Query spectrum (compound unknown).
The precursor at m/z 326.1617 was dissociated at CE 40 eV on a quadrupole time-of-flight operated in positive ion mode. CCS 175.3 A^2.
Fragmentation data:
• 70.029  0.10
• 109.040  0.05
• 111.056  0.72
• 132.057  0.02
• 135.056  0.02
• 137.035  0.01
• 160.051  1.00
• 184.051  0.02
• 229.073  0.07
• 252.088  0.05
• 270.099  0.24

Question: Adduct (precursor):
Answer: [M+H]+
Question: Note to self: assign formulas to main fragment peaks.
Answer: 270.099 C13H12N5O2+; 252.088 C13H10N5O+; 160.051 C8H6N3O+; 111.056 C5H7N2O+; 109.040 C5H5N2O+
Question: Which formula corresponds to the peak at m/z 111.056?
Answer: C5H7N2O+
Question: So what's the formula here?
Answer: C17H19N5O2
Question: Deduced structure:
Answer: COc1cc(C(=O)Nc2nc3ccccc3n2C(C)(C)C)ncn1
